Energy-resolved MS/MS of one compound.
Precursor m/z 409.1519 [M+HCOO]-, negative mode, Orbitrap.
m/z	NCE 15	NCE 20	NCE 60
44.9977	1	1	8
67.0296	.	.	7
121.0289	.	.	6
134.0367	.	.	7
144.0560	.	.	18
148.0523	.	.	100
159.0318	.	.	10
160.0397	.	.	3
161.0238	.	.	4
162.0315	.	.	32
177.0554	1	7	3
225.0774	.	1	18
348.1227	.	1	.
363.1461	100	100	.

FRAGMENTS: 363.1461 C20H19N4O3-, 144.0560 C8H6N3-
FORMULA: C20H20N4O3
SMILES: n1(-c2cc(CNC(=O)C3COc4ccc(OC)cc4C3)ccn2)ccnc1
